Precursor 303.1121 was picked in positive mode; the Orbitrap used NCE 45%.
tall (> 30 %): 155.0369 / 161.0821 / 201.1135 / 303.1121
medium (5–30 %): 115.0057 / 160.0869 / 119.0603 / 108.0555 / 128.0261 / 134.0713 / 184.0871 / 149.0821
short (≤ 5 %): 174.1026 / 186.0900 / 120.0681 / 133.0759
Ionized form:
[M+H]+
State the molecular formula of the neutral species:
C14H15ClN6
Write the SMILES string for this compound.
Cc1cc(N2CC(Cn3cc(Cl)cn3)C2)n2nccc2n1
